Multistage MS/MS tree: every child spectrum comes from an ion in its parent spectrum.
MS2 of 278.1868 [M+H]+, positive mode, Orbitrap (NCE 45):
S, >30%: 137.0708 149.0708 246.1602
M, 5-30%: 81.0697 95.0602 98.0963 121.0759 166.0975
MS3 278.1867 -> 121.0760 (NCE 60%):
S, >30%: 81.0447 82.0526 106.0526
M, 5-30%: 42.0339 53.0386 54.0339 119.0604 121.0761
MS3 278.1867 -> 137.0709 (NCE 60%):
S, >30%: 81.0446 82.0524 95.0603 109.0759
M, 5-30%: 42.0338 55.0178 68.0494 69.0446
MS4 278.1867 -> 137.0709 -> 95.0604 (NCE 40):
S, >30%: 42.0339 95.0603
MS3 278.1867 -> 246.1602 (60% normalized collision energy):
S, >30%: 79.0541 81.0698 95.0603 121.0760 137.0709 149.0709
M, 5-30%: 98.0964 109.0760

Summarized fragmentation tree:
C15H24N3O2+ -(C8H15NO2)-> C7H9N2+
C15H24N3O2+ -(C8H15NO)-> C7H9N2O+ -(C2H2O)-> C5H7N2+
C15H24N3O2+ -(CH4O)-> C14H20N3O+
What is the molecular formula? C15H23N3O2
Structure, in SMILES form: COC1(CNC(=O)C2CCc3nccn3C2)CCCC1
